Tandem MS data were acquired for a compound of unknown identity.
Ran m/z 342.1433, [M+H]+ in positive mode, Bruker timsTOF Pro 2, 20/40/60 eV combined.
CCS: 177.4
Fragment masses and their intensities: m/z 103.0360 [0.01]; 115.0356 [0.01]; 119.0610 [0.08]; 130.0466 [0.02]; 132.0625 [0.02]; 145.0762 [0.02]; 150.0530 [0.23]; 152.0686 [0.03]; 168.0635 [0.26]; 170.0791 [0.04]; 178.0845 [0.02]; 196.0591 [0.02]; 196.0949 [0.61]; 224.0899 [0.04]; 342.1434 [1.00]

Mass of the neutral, [M+H]+ basis: 342.1433 - 1.0073 = 341.1360 Da
Formula: C16H18F3N3O2, +2.7 ppm, RDBE 8 (one of 57 candidates at 10 ppm).
Formulas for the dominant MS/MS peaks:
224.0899 C9H13F3NO2+, loss of C7H6N2
196.0949 C8H13F3NO+, loss of C8H6N2O
170.0791 C6H11F3NO+, loss of C10H8N2O
168.0635 C6H9F3NO+, loss of C10H10N2O
152.0686 C6H9F3N+, loss of C10H10N2O2
150.0530 C6H7F3N+, loss of C10H12N2O2
Substructure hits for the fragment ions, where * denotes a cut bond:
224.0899 *C(C)C(=O)N1CCC(O)(C(F)(F)F)CC1
170.0791 *N1CCC(O)(C(F)(F)F)CC1
168.0635 *N1CCC(O)(C(F)(F)F)CC1
152.0686 *N1CCC(*)(C(F)(F)F)CC1
Our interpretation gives 2-(1H-1,3-benzodiazol-1-yl)-1-[4-hydroxy-4-(trifluoromethyl)piperidin-1-yl]propan-1-one (C16H18F3N3O2): CC(C(=O)N1CCC(O)(C(F)(F)F)CC1)n1cnc2ccccc21
